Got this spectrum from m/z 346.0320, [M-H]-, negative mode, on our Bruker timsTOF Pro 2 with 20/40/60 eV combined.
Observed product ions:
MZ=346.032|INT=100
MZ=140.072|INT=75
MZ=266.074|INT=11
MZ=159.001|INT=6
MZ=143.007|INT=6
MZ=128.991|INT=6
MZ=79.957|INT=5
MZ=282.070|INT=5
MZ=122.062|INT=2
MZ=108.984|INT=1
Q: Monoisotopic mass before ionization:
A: 347.0394
Q: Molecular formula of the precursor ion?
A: C14H14ClFNO4S-
Q: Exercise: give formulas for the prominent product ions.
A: 143.007 C7H5ClF-; 140.072 C7H10NO2-; 128.991 C6H3ClF-
Q: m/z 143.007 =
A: C7H5ClF-
Q: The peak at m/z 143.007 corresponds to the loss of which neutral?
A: C7H9NO4S
Q: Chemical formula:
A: C14H15ClFNO4S
Q: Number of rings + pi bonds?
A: 7
Q: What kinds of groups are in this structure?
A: carboxylic acid; sulfonamide; benzene ring; pyrrolidine; aryl fluoride; aryl chloride
Q: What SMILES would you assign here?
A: O=C(O)C1CC2CCC1N2S(=O)(=O)Cc1ccc(Cl)c(F)c1
